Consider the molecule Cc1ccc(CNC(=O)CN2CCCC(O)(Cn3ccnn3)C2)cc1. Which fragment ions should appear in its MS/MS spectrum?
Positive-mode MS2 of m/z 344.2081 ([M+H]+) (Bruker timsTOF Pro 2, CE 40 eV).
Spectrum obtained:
**HIGH, 30-100%** 105.0702	257.1653	126.0911	195.1258	108.0814
**MID, 5-30%** 136.0748	112.0755	146.0719
